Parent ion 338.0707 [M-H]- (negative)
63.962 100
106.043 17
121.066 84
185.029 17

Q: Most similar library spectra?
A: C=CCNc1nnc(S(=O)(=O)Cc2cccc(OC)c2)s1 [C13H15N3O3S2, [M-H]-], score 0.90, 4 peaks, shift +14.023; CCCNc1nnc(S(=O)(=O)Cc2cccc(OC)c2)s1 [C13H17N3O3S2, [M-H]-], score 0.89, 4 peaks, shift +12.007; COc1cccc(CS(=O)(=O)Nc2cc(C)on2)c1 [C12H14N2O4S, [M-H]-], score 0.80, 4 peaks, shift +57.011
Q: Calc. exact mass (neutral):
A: 339.0777
Q: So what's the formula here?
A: C15H17NO6S
Q: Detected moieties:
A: carboxylic acid; methoxy; sulfonamide; benzene ring; furan
Q: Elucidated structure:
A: COc1ccc(S(=O)(=O)N(C)Cc2ccco2)c(CC(=O)O)c1
Q: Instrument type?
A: Orbitrap ID-X
Q: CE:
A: 60% (normalized)
